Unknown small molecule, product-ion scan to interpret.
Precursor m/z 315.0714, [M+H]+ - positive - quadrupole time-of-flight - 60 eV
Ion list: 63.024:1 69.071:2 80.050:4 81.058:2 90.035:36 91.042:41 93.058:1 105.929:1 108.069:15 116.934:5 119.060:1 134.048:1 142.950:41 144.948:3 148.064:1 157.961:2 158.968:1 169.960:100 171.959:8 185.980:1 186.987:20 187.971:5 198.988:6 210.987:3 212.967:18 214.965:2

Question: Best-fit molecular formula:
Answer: C13H19BrN2O2
Question: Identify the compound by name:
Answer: N-(5-bromo-4-methylpyridin-2-yl)-2-methoxy-3-methylpentanamide
Question: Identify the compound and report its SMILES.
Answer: CCC(C)C(OC)C(=O)Nc1cc(C)c(Br)cn1
